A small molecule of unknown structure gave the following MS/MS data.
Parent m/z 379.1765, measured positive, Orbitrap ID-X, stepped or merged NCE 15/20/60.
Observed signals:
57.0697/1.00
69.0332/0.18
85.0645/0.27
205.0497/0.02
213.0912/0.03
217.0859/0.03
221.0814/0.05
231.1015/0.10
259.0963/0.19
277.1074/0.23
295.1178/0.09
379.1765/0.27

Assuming [M+H]+, subtracting the adduct gives 379.1765 - 1.0073 = 378.1692 Da for the neutral.
The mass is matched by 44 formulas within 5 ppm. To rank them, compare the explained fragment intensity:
C20H26O7 +3.6 ppm, 100%
C21H22N4O3 +0.1 ppm, 99%
C13H26N6O5S +1.8 ppm, 98%
C18H28F2O4S +4.2 ppm, 95%
C10H24F2N6O7 +4.7 ppm, 92%
C20H26O7 (+3.6 ppm, RDBE 8) gives the best fit to the product ions.
How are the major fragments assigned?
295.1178 C15H19O6+, loss of C5H8O
277.1074 C15H17O5+, loss of C5H10O2
259.0963 C15H15O4+, loss of C5H12O3
231.1015 C14H15O3+, loss of C6H12O4
221.0814 C12H13O4+, loss of C8H14O3
213.0912 C14H13O2+, loss of C6H14O5
85.0645 C5H9O+, loss of C15H18O6
69.0332 C4H5O+, loss of C16H22O6
57.0697 C4H9+, loss of C16H18O7; butyl cation
Output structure O1C(=O)C(=C)C2CC(=O)C(C)C(O)(C(=O)C=CC)C(OC(=O)C(C)CC)C12, formula C20H26O7.
